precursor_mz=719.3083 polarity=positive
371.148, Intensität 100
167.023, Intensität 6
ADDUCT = [2M+Na]+
FORMULA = C20H20N4O2
FRAGMENTS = 371.148 C20H20N4NaO2+, 167.023 C8H4N2NaO+
SMILES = CCN(C(=O)c1cccc2cn[nH]c12)C1CCN(c2ccccc2)C1=O
INSTRUMENT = Bruker timsTOF Pro 2
COLLISION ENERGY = 60 eV
CCS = 252.7
